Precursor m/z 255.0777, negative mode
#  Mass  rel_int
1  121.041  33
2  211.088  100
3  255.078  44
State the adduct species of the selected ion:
[M-H]-
Composition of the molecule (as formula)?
C14H12N2O3
Any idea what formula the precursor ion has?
C14H11N2O3-
Q: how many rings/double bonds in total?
10
Tentative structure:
O=C(O)c1cccc(CNC(=O)c2ccccn2)c1
Instrument:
Bruker timsTOF Pro 2
Energy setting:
20/40/60 eV combined
CCS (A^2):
171.4
